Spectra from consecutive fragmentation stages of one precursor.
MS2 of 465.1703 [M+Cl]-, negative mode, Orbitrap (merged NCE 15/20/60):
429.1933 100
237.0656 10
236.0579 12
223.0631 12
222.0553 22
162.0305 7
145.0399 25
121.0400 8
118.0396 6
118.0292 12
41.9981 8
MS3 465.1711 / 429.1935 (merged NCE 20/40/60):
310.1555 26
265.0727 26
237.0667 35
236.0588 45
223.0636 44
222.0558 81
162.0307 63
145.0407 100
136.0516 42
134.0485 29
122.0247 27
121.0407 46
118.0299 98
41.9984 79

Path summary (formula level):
C25H26ClN4O3-, minus ClH gives C25H25N4O3-
1. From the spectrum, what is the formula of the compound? C25H26N4O3
2. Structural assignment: CCCCCOc1ccc(C2Nc3ccccc3C(=O)N2NC(=O)c2ccncc2)cc1
